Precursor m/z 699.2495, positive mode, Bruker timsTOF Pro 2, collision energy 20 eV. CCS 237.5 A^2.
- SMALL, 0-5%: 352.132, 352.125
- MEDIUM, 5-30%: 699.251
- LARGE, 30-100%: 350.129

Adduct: [2M+H]+
Formula: C15H19N5O3S
Rdbe: 9
